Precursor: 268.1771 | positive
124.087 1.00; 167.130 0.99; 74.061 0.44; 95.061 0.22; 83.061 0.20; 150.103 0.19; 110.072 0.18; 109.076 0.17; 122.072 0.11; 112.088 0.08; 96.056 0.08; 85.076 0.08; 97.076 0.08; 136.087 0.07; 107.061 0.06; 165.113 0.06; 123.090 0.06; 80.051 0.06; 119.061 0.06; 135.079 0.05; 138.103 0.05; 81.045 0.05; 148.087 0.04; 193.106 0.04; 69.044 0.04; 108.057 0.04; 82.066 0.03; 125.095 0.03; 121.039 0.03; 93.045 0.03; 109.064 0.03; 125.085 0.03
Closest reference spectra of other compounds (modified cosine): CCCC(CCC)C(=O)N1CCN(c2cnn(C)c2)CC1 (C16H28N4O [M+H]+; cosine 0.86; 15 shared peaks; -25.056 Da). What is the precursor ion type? [M+H]+. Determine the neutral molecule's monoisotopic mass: 267.1695. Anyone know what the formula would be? C12H21N5O2. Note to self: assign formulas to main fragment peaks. 167.130 C8H15N4+, 124.087 C6H10N3+, 95.061 C5H7N2+, 83.061 C4H7N2+, 74.061 C3H8NO+. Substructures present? amide, methoxy, primary amine, piperazine, pyrazole. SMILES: COCC(N)C(=O)N1CCN(c2cnn(C)c2)CC1. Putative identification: 2-amino-3-methoxy-1-[4-(1-methyl-1H-pyrazol-4-yl)piperazin-1-yl]propan-1-one. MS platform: Bruker timsTOF Pro 2. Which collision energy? 40 eV. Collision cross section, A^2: 160.4.
